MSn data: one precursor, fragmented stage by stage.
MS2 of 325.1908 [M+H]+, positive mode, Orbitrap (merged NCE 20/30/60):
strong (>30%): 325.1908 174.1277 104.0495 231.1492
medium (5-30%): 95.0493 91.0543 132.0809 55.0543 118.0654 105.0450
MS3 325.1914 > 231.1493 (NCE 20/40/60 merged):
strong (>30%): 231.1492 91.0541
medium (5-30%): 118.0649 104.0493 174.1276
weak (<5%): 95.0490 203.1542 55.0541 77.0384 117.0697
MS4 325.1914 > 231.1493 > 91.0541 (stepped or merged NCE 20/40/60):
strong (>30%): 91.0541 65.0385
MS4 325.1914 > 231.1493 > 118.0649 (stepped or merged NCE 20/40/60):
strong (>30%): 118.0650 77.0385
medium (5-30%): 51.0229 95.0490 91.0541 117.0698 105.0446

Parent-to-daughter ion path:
C20H25N2O2+ -(C6H6O)-> C14H19N2O+ -(C7H12N2O)-> C7H7+
C20H25N2O2+ -(C6H6O)-> C14H19N2O+ -(C6H11NO)-> C8H8N+
Formula: C20H24N2O2
Smiles: CCCCCC(=NNC(=O)COc1ccccc1)c1ccccc1
Name: 2-PHENOXY-N'-[(1Z)-1-PHENYLHEXYLIDENE]ACETOHYDRAZIDE
